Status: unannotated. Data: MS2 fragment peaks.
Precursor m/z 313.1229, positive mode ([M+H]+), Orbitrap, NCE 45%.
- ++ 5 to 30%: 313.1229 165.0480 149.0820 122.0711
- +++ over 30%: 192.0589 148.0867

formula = C15H16N6S
smiles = Cc1csc2c(N3CCN(c4ncccn4)CC3)ncnc12
name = 2-(4-{7-methylthieno[3,2-d]pyrimidin-4-yl}piperazin-1-yl)pyrimidine
